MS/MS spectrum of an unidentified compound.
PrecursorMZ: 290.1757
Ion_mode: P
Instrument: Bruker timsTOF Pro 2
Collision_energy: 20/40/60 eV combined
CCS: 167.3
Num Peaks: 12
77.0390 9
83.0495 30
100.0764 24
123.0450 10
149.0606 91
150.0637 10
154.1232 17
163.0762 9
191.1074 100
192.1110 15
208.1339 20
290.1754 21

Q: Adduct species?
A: [M+H]+
Q: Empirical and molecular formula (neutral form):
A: C17H23NO3
Q: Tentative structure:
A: CC1CC1C(=O)NCC(C)(C)c1ccc2c(c1)OCCO2
Q: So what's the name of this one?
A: N-[2-(2,3-dihydro-1,4-benzodioxin-6-yl)-2-methylpropyl]-2-methylcyclopropane-1-carboxamide
